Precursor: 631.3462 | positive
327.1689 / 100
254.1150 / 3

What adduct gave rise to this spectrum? [2M+Na]+. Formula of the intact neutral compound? C17H24N2O3. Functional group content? amide, alcohol, benzene ring, piperidine. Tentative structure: CNC(=O)CC1(O)CCCN(C(=O)c2cc(C)ccc2C)C1. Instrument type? Bruker timsTOF Pro 2. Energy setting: 20/40/60 eV combined. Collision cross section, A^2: 244.7.
